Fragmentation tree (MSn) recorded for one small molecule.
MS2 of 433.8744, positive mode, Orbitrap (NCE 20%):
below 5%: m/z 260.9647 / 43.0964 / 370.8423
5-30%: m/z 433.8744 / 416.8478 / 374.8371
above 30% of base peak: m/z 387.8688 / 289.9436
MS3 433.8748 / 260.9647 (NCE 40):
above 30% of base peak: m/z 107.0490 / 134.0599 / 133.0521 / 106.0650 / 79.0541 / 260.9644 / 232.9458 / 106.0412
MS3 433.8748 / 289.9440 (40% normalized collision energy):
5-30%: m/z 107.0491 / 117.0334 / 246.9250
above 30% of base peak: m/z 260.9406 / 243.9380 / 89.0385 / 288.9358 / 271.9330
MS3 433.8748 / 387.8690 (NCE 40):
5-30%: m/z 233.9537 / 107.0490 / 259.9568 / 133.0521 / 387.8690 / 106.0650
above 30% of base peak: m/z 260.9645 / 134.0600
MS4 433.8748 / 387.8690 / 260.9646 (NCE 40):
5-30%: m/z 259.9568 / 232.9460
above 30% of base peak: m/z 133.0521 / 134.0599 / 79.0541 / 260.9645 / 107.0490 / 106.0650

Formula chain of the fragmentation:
C9H10I2NO3+, minus CH2IO2 gives C8H8INO+
C9H10I2NO3+, minus H3IN gives C9H7IO3+
C9H10I2NO3+, minus CH2O2 gives C8H8I2NO+, minus I gives C8H8INO+
Q: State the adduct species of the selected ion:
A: [M+H]+
Q: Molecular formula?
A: C9H9I2NO3
Q: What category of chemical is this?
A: Organic acids and derivatives > Carboxylic acids and derivatives
Q: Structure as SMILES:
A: NC(Cc1cc(I)c(O)c(I)c1)C(=O)O
Q: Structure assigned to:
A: 3,5-Diiodo-L-tyrosine
Q: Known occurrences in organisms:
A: Homo sapiens
